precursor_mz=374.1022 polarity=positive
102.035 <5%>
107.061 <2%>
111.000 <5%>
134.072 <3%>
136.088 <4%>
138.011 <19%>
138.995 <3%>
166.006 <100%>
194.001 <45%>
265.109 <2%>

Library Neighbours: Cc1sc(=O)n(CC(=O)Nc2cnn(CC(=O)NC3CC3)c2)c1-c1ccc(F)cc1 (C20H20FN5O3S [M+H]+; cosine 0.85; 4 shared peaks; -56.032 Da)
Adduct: [M+H]+
Formula: C17H16ClN5O3
Fragments: 194.001 C9H5ClNO2+; 166.006 C8H5ClNO+; 138.995 C7H4ClO+; 138.011 C7H5ClN+; 136.088 C7H10N3+; 111.000 C6H4Cl+; 102.035 C7H4N+
Rdbe: 12
Groups: amide; lactam; benzene ring; pyrazole; aryl chloride
Smiles: Cn1ncc2c1CCN(C(=O)c1cc3c(cc1Cl)NC(=O)C3)C2C(N)=O
Instrument: Bruker timsTOF Pro 2
Collision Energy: 60 eV
Ccs: 192.8
